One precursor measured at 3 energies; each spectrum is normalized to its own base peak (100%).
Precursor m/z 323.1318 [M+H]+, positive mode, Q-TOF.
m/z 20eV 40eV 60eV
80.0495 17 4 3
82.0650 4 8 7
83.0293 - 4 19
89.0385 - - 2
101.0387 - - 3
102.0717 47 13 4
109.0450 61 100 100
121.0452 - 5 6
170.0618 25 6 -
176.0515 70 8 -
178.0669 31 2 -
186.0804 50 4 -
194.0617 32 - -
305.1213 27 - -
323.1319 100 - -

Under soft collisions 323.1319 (C15H17F2N4O2+) leads; under hard collisions 109.0450 (C7H6F+) leads.
FRAGMENTS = 305.1213 C15H15F2N4O+; 109.0450 C7H6F+; 102.0717 C5H9FN+; 83.0293 C5H4F+; 80.0495 C5H6N+
FORMULA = C15H16F2N4O2
SMILES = n1nc(C(=O)N2CC(F)CC2CO)cn1Cc1cccc(F)c1
NAME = [(2S,4S)-4-fluoro-1-{1-[(3-fluorophenyl)methyl]-1H-1,2,3-triazole-4-carbonyl}pyrrolidin-2-yl]methanol
